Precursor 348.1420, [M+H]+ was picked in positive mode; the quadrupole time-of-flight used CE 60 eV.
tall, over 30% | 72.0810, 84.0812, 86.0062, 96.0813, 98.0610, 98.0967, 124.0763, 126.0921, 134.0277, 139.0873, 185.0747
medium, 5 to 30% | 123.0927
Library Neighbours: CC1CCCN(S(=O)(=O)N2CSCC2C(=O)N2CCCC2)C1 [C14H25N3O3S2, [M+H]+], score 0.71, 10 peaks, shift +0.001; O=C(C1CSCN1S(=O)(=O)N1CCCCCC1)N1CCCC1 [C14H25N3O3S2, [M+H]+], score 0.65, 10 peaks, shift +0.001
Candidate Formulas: C13H21F4NO5 (-2.5 ppm), C14H25N3O3S2 (+2.9 ppm), C11H27Cl2N5OS (+9.8 ppm); 67 CHNOPSFCl formulas within 10 ppm
Formula: C14H25N3O3S2
Fragments: 185.0747 C8H13N2OS+, 139.0873 C7H11N2O+, 134.0277 C4H8NO2S+, 126.0921 C7H12NO+, 124.0763 C7H10NO+, 98.0610 C5H8NO+, 96.0813 C6H10N+, 84.0812 C5H10N+
Groups: amide, sulfonamide, thioether, piperidine, pyrrolidine
Smiles: CC1CCCCN1S(=O)(=O)N1CSCC1C(=O)N1CCCC1
